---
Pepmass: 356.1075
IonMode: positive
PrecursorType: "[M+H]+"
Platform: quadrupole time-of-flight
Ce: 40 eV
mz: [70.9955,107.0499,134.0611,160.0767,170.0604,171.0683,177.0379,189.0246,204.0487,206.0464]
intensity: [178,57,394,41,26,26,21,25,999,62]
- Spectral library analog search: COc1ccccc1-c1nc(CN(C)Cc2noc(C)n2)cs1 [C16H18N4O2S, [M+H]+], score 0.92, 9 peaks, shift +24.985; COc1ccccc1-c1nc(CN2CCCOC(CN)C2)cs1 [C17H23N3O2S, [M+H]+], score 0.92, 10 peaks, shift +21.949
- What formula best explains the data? C18H17N3O3S
- Contained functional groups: amide, methoxy, benzene ring, pyridine, thiazole
- Structural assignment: c1(C(=O)NC)ccc(=O)n(Cc2csc(-c3ccccc3OC)n2)c1
